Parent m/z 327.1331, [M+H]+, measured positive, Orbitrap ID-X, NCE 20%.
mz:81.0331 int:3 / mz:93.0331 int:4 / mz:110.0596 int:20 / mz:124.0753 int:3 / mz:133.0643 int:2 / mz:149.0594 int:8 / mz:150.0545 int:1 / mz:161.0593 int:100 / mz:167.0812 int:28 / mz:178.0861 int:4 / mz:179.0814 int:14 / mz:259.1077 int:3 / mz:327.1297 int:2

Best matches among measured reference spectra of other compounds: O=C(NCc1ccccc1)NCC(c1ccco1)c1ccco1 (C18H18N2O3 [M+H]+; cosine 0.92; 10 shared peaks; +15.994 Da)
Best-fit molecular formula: C18H18N2O4
Fragment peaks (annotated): 259.1077 C14H15N2O3+, 179.0814 C9H11N2O2+, 178.0861 C10H12NO2+, 167.0812 C8H11N2O2+, 161.0593 C10H9O2+, 149.0594 C9H9O2+, 110.0596 C6H8NO+, 93.0331 C6H5O+
Functional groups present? methoxy, urea, benzene ring, furan
Q: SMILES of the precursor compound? COc1cccc(NC(=O)NCC(c2ccco2)c2ccco2)c1
